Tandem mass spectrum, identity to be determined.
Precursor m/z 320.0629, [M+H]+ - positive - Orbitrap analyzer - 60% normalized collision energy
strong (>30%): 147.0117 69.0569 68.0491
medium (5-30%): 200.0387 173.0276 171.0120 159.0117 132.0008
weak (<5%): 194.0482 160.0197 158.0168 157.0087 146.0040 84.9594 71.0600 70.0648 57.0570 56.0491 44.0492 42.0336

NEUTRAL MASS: 319.0558
FRAGMENTS: 147.0117 C5H5ClFN2+, 69.0569 C4H7N+, 68.0491 C4H6N+
FORMULA: C12H15ClFN3O2S
RDBE: 6
SMILES: O=S(=O)(C1CC1)N1CCN(c2ncc(Cl)cc2F)CC1
